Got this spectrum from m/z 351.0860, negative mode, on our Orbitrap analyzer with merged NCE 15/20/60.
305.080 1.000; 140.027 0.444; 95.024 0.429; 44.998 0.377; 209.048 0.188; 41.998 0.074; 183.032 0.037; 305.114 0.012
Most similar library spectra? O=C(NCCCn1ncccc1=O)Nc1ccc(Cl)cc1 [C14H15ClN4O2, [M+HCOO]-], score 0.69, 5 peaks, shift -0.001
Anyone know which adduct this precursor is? [M+HCOO]-
What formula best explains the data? C14H15ClN4O2
Peak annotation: 305.080 C14H14ClN4O2-, 209.048 C10H10ClN2O-, 183.032 C8H8ClN2O-, 95.024 C4H3N2O-, 41.998 CNO-
Loss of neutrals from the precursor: CH2O2 (formic acid from the adduct) to 305.080
Top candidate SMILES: Cc1c(Cl)cccc1NC(=O)NCCn1ncccc1=O
